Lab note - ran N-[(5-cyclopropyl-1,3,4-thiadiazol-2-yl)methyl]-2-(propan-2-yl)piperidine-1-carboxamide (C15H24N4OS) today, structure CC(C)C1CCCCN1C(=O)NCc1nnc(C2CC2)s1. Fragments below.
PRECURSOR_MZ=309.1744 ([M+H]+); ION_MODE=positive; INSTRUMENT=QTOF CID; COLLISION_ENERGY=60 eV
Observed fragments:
strong (>30%): 139.0335 85.0109
medium (5-30%): 126.1287 112.1127 99.0139 98.0970 98.0605 84.0810
